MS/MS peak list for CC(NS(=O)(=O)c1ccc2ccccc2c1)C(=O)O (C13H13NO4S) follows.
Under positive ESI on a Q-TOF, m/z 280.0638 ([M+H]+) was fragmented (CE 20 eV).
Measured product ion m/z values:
Mz <- c(127.0549, 145.0649, 155.0587, 155.0626, 191.0160, 234.0566)
relInt <- c(100, 3, 9, 3, 80, 24)
annotation <- c("C10H7+", NA, NA, NA, "C10H7O2S+", "C12H12NO2S+")
Collision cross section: 226.4
